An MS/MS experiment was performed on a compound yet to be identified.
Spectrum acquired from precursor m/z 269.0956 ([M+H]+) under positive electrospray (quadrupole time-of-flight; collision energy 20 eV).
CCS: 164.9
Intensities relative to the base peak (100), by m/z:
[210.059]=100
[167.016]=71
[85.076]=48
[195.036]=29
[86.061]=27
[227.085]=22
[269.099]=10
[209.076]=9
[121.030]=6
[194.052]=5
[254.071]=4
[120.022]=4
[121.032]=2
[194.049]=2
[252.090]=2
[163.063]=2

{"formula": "C12H16N2O3S", "smiles": "CC(=O)NCCNC(=O)c1ccc(S(C)=O)cc1"}
